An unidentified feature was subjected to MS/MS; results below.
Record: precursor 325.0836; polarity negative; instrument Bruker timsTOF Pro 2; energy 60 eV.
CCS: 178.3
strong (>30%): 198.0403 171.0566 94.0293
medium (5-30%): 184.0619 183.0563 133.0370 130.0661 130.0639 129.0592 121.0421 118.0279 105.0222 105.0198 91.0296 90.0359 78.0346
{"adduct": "[M-H]-", "neutral_mass": "326.0903", "formula": "C17H14N2O5", "smiles": "O=C(O)c1cccc(C(=O)N(Cc2ccco2)Cc2ccco2)n1"}
